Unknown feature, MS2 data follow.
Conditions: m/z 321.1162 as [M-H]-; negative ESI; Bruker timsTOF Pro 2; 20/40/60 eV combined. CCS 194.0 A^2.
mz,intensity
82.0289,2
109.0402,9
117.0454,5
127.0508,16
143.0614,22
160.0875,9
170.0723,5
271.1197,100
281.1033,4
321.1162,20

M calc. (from [M-H]-): 321.1162 + 1.0073 = 322.1235 Da
Tolerance 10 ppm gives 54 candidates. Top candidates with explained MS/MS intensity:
C15H16F2N4O2 -2.0 ppm, 98%
C8H13F3N10O +2.8 ppm, 98%
C10H14N10O3 -4.8 ppm, 98%
The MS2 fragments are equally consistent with C15H16F2N4O2 and with C10H14N10O3; C15H16F2N4O2 is the formula (-2.0 ppm, RDBE 9).
With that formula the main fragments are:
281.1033 C15H13N4O2-, loss of F2H2
271.1197 C14H15N4O2-, loss of CF2
170.0723 C10H8N3-, loss of C5H7F2NO2
160.0875 C9H10N3-, loss of C6H5F2NO2
143.0614 C9H7N2-, loss of C6H8F2N2O2
127.0508 C5H7N2O2-, loss of C10H8F2N2
117.0454 C7H5N2-, loss of C8H10F2N2O2
109.0402 C5H5N2O-, loss of C10H10F2N2O
Substructures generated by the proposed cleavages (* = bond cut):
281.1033 *C(*)n1c(C(C)NC(=O)C2CCC(=O)N2)nc2ccccc21
271.1197 *n1c(C(C)NC(=O)C2CCC(=O)N2)nc2ccccc21
160.0875 *NC(C)c1nc2ccccc2n1*
143.0614 *C(C)c1nc2ccccc2n1*
Identity: (2R)-N-{1-[1-(difluoromethyl)-1H-1,3-benzodiazol-2-yl]ethyl}-5-oxopyrrolidine-2-carboxamide, C15H16F2N4O2, structure CC(NC(=O)C1CCC(=O)N1)c1nc2ccccc2n1C(F)F.
The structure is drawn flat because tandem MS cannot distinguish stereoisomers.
